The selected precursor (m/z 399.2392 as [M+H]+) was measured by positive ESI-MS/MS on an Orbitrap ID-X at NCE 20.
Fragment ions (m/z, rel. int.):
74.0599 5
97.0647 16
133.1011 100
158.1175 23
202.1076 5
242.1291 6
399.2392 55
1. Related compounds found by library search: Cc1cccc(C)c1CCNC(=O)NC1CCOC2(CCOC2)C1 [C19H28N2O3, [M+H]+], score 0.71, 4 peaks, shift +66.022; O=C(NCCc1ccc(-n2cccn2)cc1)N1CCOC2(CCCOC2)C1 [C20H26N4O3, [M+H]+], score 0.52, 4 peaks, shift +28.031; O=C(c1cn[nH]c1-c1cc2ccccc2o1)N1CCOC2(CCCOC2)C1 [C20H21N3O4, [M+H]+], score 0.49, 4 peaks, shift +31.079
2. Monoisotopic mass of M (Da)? 398.2318
3. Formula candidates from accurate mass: C22H30N4O3 (+0.3 ppm), C19H39FO3S2 (-1.4 ppm), C17H39ClN4S2 (+3.7 ppm); 30 CHNOPSFCl formulas within 5 ppm
4. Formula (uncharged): C22H30N4O3
5. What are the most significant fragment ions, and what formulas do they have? 242.1291 C14H16N3O+, 158.1175 C8H16NO2+, 133.1011 C10H13+, 97.0647 C6H9O+, 74.0599 C3H8NO+
6. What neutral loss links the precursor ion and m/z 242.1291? C8H15NO2
7. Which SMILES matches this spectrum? CC(C)c1ccc(Cn2nccc2NC(=O)N2CCOC3(CCCOC3)C2)cc1
